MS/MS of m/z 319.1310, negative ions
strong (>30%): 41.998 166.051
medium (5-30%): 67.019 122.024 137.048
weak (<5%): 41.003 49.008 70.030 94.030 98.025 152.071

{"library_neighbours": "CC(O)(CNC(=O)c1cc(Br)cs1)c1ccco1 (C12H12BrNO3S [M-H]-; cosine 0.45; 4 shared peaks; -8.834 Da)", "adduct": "[M-H]-", "candidate_formulas": "C8H22ClFN6O4 (+2.4 ppm), C14H25FN2OS2 (-3.0 ppm), C16H20N2O5 (+3.3 ppm); 22 CHNOPSFCl formulas within 5 ppm", "formula": "C16H20N2O5", "precursor_ion": "C16H19N2O5-", "fragments": "166.051 C8H8NO3-, 122.024 C6H4NO2-, 41.998 CNO-", "smiles": "COc1cccc(NC(=O)NCC(C)(O)c2ccco2)c1OC", "instrument": "Orbitrap ID-X, MSn scans merged into one pseudo-MS2", "collision_energy": "merged NCE 15/20/40/60"}
